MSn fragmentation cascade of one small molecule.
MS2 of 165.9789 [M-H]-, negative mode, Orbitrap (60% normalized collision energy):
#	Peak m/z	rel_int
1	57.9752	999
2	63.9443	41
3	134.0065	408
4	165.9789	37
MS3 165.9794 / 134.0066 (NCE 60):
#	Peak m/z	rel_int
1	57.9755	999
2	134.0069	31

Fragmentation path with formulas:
C7H4NS2-, minus S gives C7H4NS-
formula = C7H5NS2
name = 2-mercaptobenzothiazole
smiles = s1c(S)nc2ccccc12
